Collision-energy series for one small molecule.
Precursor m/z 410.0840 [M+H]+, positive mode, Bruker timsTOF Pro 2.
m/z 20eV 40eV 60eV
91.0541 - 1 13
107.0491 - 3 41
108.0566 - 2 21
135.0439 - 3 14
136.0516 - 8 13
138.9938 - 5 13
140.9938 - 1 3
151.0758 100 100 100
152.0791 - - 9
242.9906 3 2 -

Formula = C19H20ClNO5S
Smiles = COc1ccc(CNC(=O)C2(S(=O)(=O)c3ccc(Cl)cc3)CC2)cc1OC
Name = 1-(4-chlorobenzenesulfonyl)-N-[(3,4-dimethoxyphenyl)methyl]cyclopropane-1-carboxamide
